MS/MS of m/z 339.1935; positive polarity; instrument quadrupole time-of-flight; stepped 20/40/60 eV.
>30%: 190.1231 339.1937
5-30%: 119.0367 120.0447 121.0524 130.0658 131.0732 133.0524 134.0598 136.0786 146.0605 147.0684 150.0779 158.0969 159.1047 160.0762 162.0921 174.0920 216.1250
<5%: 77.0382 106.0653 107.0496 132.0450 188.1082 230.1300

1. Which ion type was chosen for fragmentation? [M+H]+
2. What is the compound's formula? C18H22N6O
3. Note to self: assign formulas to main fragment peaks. 216.1250 C11H14N5+; 190.1231 C12H16NO+; 174.0920 C11H12NO+; 162.0921 C10H12NO+; 160.0762 C10H10NO+; 159.1047 C11H13N+; 147.0684 C7H7N4+; 130.0658 C9H8N+
4. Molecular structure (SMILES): COc1ccccc1N1CCCC(Nc2ccc3nnc(C)n3n2)C1
